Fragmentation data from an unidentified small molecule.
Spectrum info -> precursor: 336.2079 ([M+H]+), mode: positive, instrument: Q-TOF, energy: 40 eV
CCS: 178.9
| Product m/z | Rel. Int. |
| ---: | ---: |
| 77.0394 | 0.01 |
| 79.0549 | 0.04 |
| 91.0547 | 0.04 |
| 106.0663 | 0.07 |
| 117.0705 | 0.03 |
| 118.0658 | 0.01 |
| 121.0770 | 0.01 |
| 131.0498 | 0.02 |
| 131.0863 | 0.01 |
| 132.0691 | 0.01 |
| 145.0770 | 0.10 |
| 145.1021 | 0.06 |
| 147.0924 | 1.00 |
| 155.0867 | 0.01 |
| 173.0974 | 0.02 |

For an [M+H]+ ion, the uncharged species has mass 336.2079 - 1.0073 = 335.2006 Da.
Exam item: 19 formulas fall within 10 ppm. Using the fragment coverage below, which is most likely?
C18H26FN3O2 -0.8 ppm, 95%
C19H30NO2P -2.4 ppm, 18%
C21H25N3O +2.6 ppm, 95%
C14H22FN9 +7.2 ppm, 93%
C18H29N3OS -7.5 ppm, 95%
Parsimony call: C21H25N3O (+2.6 ppm, RDBE 11) beats C18H26FN3O2, which covers the fragments equally but needs more heteroatom kinds.
MS2 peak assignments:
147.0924 C9H11N2+, loss of C12H15NO
145.1021 C11H13+, loss of C10H13N3O
145.0770 C9H9N2+, loss of C12H17NO
106.0663 C7H8N+, loss of C14H18N2O
91.0547 C7H7+, loss of C14H19N3O; benzyl/tropylium
79.0549 C6H7+, loss of C15H19N3O
Each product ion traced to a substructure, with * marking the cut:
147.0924 *C1CCCc2nc(C)ncc21
145.1021 *C1(CCc2ccccc2)CC1
145.0770 *C1CCCc2nc(C)ncc21
91.0547 *Cc1ccccc1
Correct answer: c1cccc(CCC2(C(=O)NC3CCCc4nc(C)ncc43)CC2)c1 with formula C21H25N3O
